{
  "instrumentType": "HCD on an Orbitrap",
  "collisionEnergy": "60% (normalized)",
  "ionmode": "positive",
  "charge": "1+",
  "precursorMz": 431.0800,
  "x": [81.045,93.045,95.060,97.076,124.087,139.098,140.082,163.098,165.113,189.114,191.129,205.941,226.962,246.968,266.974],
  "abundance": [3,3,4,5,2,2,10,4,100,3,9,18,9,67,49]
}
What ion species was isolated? [M+H]+. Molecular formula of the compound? C16H18BrF3N6. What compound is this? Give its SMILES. n1c(N(C)C)ccnc1N1CCN(c2ncc(Br)cc2C(F)(F)F)CC1. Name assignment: 2-{4-[5-bromo-3-(trifluoromethyl)pyridin-2-yl]piperazin-1-yl}-N,N-dimethylpyrimidin-4-amine.
